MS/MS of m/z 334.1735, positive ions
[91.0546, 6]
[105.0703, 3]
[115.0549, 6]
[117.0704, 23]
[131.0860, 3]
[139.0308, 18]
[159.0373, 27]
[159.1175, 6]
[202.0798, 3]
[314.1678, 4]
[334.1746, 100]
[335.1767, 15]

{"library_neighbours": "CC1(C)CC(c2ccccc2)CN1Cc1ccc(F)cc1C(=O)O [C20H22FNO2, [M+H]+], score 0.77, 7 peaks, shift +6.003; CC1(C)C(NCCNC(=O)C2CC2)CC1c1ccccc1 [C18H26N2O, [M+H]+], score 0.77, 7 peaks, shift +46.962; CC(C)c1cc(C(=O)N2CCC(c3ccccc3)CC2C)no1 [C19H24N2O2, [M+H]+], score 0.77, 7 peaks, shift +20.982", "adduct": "[M+H]+", "formula": "C18H21F2N3O", "fragments": "314.1678 C18H21FN3O+, 159.0373 C6H5F2N2O+, 139.0308 C6H4FN2O+, 117.0704 C9H9+, 91.0546 C7H7+", "smiles": "CC1CC(c2ccccc2)C(C)N1C(=O)c1ccnn1CC(F)F", "instrument": "Bruker timsTOF Pro 2", "collision_energy": "20/40/60 eV combined", "ccs": "176.1"}
